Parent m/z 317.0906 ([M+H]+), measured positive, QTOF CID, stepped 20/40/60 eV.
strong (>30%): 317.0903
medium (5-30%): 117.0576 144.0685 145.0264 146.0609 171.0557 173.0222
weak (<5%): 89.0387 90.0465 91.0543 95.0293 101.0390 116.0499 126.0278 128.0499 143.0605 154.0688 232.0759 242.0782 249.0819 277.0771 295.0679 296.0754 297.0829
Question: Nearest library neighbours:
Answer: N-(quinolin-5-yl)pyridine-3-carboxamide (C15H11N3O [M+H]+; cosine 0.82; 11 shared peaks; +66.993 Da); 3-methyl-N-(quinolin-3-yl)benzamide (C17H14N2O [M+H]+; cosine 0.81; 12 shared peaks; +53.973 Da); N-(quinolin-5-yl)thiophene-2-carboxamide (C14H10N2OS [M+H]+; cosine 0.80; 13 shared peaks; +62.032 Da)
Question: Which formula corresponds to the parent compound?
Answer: C17H11F3N2O
Question: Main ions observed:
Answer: 297.0829 C17H11F2N2O+; 173.0222 C8H4F3O+; 171.0557 C10H7N2O+; 145.0264 C7H4F3+; 144.0685 C9H8N2+
Question: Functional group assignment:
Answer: amide; benzene ring; pyridine; trifluoromethyl
Question: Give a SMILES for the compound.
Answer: O=C(Nc1cnc2ccccc2c1)c1cccc(C(F)(F)F)c1
